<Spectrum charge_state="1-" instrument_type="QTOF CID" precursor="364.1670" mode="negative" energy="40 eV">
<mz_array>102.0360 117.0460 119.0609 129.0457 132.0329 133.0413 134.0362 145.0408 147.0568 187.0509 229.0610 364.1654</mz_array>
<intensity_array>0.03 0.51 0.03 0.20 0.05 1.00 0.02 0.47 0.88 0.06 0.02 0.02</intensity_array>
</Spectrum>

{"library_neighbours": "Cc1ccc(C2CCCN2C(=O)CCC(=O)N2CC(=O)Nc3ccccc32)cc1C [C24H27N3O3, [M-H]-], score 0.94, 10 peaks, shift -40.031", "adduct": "[M-H]-", "candidate_formulas": "C21H23N3O3 (+0.9 ppm), C13H27N5O5S (+2.7 ppm), C12H26F3N3O6 (-8.5 ppm); 55 CHNOPSFCl formulas within 10 ppm", "formula": "C21H23N3O3", "groups": "amide, lactam, benzene ring", "smiles": "c1ccc(CN(C)C(=O)CCC(=O)N2CC(=O)Nc3ccccc32)c(C)c1"}
